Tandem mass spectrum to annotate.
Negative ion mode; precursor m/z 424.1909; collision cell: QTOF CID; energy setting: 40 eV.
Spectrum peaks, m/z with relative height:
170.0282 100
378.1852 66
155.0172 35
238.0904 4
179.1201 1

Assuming [M+HCOO]-, what neutral mass results? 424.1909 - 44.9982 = 379.1927 Da.
Mass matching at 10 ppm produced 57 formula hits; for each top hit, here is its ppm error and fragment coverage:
C17H31F2N3S2 -0.1 ppm, 100%
C11H25N9O6 -0.2 ppm, 100%
C19H29N3O3S -0.7 ppm, 100%
C20H22FN7 +1.6 ppm, 100%
Coverage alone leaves C19H29N3O3S and C11H25N9O6 tied. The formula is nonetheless C19H29N3O3S (-0.7 ppm, RDBE 7).
Interpretation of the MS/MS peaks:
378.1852 C19H28N3O3S-, loss of formic acid from the adduct (CH2O2)
238.0904 C12H16NO2S-, loss of C8H14N2O3
170.0282 C7H8NO2S-, loss of C13H22N2O3
155.0172 C7H7O2S-, loss of C13H23N3O3
Likely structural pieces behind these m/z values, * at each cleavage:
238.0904 *C1CCN(S(=O)(=O)c2ccc(C)cc2)CC1
170.0282 *N(*)S(=O)(=O)c1ccc(C)cc1
155.0172 *S(=O)(=O)c1ccc(C)cc1
The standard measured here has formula C19H29N3O3S and structure Cc1ccc(S(=O)(=O)N2CCC(C(=O)NC3CCNC3(C)C)CC2)cc1.
